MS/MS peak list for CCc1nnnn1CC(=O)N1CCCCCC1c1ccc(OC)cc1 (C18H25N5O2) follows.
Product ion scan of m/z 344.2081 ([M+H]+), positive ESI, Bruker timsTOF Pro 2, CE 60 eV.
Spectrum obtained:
high (over 30%): [121.065, 91.054, 98.097]
mid (5 to 30%): [77.038, 159.081, 144.057, 115.054, 129.070, 145.064, 131.049, 79.054, 135.081, 147.081]
low (up to 5%): [117.070, 128.062, 107.049]
